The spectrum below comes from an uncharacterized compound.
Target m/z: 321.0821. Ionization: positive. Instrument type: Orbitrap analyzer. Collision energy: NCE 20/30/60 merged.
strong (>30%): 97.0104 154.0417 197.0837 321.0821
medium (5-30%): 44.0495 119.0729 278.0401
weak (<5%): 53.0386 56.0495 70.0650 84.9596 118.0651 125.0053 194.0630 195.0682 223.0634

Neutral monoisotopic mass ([M+H]+): 321.0821 - 1.0073 = 320.0748 Da
Formula: C16H17ClN2OS, -0.6 ppm, RDBE 9 (one of 35 candidates at 5 ppm).
Subformula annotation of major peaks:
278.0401 C14H13ClNOS+, loss of C2H5N
197.0837 C10H14ClN2+, loss of C6H4OS
154.0417 C8H9ClN+, loss of C8H9NOS
119.0729 C8H9N+, loss of C8H9ClNOS
97.0104 C5H5S+, loss of C11H13ClN2O
Output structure O=C(Cc1cccs1)N1CCN(c2cccc(Cl)c2)CC1, formula C16H17ClN2OS.
